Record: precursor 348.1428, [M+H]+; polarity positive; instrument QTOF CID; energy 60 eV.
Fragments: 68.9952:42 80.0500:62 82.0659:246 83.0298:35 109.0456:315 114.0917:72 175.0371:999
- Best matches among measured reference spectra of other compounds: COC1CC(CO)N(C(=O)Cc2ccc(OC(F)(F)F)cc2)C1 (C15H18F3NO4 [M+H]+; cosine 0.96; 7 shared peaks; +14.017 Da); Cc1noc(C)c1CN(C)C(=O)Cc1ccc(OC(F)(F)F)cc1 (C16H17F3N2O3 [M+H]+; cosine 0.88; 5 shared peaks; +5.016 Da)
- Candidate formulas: C16H20F3NO4 (+3.1 ppm), C22H21NOS (+3.3 ppm), C16H24Cl2FN3 (+6.9 ppm); 65 CHNOPSFCl formulas within 10 ppm
- Neutral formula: C16H20F3NO4
- Top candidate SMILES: COCC1CC(OC)CN1C(=O)Cc1ccc(OC(F)(F)F)cc1
